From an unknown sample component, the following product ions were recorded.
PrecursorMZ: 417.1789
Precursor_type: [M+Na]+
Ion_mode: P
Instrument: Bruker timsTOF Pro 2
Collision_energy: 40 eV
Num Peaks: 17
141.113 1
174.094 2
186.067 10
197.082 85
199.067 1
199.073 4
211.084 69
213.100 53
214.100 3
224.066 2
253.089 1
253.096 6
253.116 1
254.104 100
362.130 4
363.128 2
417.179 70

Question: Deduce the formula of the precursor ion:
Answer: C23H26N2NaO4+
Question: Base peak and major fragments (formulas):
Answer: 254.104 C13H15N2NaO2+; 253.096 C15H13N2O2+; 213.100 C11H14N2NaO+; 211.084 C11H12N2NaO+; 199.073 C11H12NaO2+; 186.067 C12H10O2+
Question: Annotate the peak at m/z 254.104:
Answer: C13H15N2NaO2+
Question: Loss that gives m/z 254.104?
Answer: C10H11O2
Question: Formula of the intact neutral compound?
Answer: C23H26N2O4
Question: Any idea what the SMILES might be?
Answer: CC1(C)Cc2cccc(OCC(=O)NCc3ccc(N4CCCC4=O)cc3)c2O1
